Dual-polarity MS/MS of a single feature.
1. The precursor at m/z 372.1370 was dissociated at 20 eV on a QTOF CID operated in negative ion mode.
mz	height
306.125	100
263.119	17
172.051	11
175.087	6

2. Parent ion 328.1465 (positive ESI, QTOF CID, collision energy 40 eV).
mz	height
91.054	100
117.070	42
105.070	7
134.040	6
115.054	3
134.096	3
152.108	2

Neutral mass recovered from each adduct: 327.1388 from 372.1370 as [M+HCOO]-, 327.1392 from 328.1465 as [M+H]+.
Composition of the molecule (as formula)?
C18H18FN3O2
Major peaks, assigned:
from the [M+HCOO]- precursor, 306.125 C18H16N3O2-; 263.119 C17H15N2O-; 175.087 C10H11N2O-; 172.051 C9H6N3O-
Give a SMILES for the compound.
N#Cc1ccc(F)c(CNC(=O)NC(CO)Cc2ccccc2)c1
